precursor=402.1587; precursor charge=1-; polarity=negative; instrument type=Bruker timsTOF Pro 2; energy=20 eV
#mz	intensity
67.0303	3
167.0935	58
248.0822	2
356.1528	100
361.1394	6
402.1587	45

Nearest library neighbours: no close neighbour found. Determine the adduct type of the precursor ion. [M+HCOO]-. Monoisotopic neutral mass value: 357.1601. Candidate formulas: C18H20FN5O2 (+1.1 ppm), C10H21F6N5O2 (+1.5 ppm), C16H25FN3O3P (-3.5 ppm), C15H21F6N3 (-9.7 ppm); 52 CHNOPSFCl formulas within 10 ppm. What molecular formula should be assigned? C18H20FN5O2. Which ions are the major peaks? 356.1528 C18H19FN5O2-; 167.0935 C7H11N4O-; 67.0303 C3H3N2-. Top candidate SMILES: O=C(NCCCn1ccnc1)NCCc1coc(-c2ccc(F)cc2)n1.
